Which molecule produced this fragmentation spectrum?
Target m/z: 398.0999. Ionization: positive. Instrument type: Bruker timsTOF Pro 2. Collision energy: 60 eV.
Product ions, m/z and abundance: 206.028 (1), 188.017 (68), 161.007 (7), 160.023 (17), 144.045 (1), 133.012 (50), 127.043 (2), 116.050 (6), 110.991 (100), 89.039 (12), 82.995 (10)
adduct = [M+H]+
formula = C20H19N3O2S2
smiles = O=C(c1ccsc1)N1CCCN(C(=O)c2ncsc2-c2ccccc2)CC1
